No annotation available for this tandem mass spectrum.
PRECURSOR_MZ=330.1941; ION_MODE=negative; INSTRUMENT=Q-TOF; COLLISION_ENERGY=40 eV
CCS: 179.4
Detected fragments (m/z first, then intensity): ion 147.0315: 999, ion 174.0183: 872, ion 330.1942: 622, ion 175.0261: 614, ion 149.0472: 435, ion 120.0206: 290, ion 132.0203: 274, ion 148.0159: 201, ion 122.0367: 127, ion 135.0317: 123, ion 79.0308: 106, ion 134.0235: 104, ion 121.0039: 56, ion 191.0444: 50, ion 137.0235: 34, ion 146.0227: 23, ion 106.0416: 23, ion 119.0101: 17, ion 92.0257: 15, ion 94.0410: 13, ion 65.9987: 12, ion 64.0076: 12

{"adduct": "[M-H]-", "formula": "C17H25N5O2", "groups": "amide, pyrazole, pyrimidine", "smiles": "CC(C)CC1(CNC(=O)Cn2[nH]cc3c(=O)ncnc2-3)CCCC1", "name": "N-{[1-(2-methylpropyl)cyclopentyl]methyl}-2-{4-oxo-1H,2H,4H-pyrazolo[3,4-d]pyrimidin-1-yl}acetamide"}
